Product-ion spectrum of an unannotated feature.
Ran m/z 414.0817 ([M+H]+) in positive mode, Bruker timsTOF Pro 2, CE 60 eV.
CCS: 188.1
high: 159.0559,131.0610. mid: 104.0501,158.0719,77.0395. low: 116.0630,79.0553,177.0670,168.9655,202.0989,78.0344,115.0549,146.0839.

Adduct [M+H]+ -> M = 414.0817 - 1.0073 = 413.0744 Da
The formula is C20H20BrN3O2 (+1.3 ppm, RDBE 12).
Subformula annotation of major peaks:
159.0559 C9H7N2O+, loss of C11H14BrNO
158.0719 C9H8N3+, loss of C11H13BrO2
131.0610 C8H7N2+, loss of C12H14BrNO2
116.0630 C9H8+, loss of C11H13BrN3O2
77.0395 C6H5+, loss of C14H16BrN3O2; phenyl
Observed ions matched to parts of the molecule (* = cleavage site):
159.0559 *C(=O)c1cn2ccc(C)cc2n1
131.0610 *c1cn2ccc(C)cc2n1
77.0395 *c1ccc(*)cc1
Hence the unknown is Cc1ccn2cc(C(=O)N3CCOC(c4ccc(Br)cc4)C3C)nc2c1, corresponding to C20H20BrN3O2.
